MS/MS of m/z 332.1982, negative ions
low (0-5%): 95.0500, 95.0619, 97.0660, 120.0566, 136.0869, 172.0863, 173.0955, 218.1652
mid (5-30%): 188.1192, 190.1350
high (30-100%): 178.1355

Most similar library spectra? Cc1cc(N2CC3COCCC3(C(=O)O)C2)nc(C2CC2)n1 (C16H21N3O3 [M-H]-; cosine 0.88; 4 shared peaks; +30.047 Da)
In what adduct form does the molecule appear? [M-H]-
Which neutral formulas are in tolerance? C18H27N3O3 (+0.7 ppm), C11H27N9OS (-1.4 ppm), C13H27F4N3O2 (+4.6 ppm), C14H23N9O (+8.8 ppm); 16 CHNOPSFCl formulas within 10 ppm
State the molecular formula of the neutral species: C18H27N3O3
Structure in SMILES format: Cc1nc(C(C)(C)C)nc(N2CC3COCCC3(C(=O)O)C2)c1C
Substance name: rac-(3aR,7aR)-2-(2-tert-butyl-5,6-dimethylpyrimidin-4-yl)-octahydropyrano[3,4-c]pyrrole-7a-carboxylic acid
Which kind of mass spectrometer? Bruker timsTOF Pro 2
CE: 60 eV
CCS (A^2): 193.0
